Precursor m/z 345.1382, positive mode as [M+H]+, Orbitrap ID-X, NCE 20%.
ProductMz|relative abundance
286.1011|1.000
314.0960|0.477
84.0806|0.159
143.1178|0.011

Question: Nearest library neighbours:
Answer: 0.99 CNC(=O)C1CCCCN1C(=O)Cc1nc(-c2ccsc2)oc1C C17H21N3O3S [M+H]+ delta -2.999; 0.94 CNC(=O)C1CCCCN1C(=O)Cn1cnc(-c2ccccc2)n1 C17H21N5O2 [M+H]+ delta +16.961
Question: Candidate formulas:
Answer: C11H19F3N4O5 (+0.5 ppm), C17H20N4O2S (+0.7 ppm), C16H25ClN2O2S (-4.7 ppm); 33 CHNOPSFCl formulas within 5 ppm
Question: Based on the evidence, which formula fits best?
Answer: C17H20N4O2S
Question: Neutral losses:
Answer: CH5N (methylamine) to 314.0960
Question: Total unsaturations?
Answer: 10
Question: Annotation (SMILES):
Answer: O=C(NC)C1CCCCN1C(=O)Cc1csc(-c2cccnc2)n1
